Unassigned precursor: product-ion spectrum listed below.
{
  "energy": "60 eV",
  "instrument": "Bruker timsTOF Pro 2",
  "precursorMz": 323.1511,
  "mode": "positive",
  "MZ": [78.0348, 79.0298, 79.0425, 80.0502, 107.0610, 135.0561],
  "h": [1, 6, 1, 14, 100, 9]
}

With [M+H]+ as the ion type, we get M = 323.1511 - 1.0073 = 322.1438.
formula_candidates=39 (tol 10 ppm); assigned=C18H18N4O2; error=+2.6 ppm; rdbe=12
My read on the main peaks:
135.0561 C7H7N2O+, loss of C11H12N2O
107.0610 C6H7N2+, loss of C12H12N2O2
79.0298 C4H3N2+, loss of C14H16N2O2
The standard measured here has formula C18H18N4O2 and structure Cc1coc(-c2cc(NC(=O)CCc3ccncn3)ccc2C)n1.
